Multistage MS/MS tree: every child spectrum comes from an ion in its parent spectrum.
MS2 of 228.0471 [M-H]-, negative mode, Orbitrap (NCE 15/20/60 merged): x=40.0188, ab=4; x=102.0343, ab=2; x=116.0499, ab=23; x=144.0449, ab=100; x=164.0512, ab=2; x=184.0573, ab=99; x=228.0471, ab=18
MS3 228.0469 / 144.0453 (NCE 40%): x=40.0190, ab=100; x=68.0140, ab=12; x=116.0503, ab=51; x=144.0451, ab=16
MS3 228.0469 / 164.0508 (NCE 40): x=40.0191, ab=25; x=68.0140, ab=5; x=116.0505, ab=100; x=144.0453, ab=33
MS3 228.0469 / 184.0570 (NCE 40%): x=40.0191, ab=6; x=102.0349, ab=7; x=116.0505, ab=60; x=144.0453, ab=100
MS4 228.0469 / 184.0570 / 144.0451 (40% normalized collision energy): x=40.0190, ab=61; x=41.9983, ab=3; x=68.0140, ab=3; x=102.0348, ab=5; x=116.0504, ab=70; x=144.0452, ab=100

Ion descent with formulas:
C10H8F2NO3-, minus CH2F2O2 gives C9H6NO-
C10H8F2NO3-, minus CHFO2 gives C9H7FNO-
C10H8F2NO3-, minus CO2 gives C9H8F2NO-, minus F2H2 gives C9H6NO-
formula	C10H9F2NO3
smiles	CC(=O)Nc1ccccc1C(F)(F)C(=O)O
name	2-(2-acetamidophenyl)-2,2-difluoroacetic acid
